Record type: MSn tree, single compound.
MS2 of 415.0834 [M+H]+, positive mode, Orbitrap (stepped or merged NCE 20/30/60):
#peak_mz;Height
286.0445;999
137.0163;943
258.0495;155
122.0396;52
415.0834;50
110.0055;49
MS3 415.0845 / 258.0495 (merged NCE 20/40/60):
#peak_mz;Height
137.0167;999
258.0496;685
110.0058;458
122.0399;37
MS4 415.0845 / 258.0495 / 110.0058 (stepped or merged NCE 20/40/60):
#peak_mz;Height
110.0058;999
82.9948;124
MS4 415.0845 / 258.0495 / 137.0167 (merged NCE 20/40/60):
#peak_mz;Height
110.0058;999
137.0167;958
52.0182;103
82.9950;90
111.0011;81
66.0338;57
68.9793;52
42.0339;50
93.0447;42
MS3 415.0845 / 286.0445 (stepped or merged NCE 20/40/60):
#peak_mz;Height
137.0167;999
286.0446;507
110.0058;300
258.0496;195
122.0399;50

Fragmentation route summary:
C20H14F3N4OS+, minus C7H5F2NO gives C13H9FN3S+
C20H14F3N4OS+, minus C6H5F2N gives C14H9FN3OS+
Formula: C20H13F3N4OS
Smiles: O=C(CSc1nccn2nc(-c3ccc(F)cc3)cc12)Nc1ccc(F)cc1F
